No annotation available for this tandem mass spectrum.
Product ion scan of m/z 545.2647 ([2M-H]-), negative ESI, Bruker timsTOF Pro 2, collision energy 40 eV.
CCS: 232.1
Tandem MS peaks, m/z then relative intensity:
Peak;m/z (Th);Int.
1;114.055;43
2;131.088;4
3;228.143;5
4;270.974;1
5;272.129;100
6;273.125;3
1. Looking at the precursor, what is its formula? C32H37N2O6-
2. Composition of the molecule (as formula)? C16H19NO3
3. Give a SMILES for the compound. O=C(O)C1CCN(C(=O)C2CCCc3ccccc32)C1
